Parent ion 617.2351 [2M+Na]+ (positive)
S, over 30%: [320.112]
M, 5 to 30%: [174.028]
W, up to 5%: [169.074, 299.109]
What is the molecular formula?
C15H15N5O2
Deduce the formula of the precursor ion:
C30H30N10NaO4+
Main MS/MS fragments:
320.112 C15H15N5NaO2+; 174.028 C6H5N3NaO2+; 169.074 C9H10N2Na+
2D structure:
CN(Cc1ccc(C#N)cc1)C(=O)Nc1nccn(C)c1=O
Putative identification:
3-[(4-cyanophenyl)methyl]-3-methyl-1-(4-methyl-3-oxo-3,4-dihydropyrazin-2-yl)urea
Instrument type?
Bruker timsTOF Pro 2
Energy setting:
20/40/60 eV combined
Collision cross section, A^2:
240.0
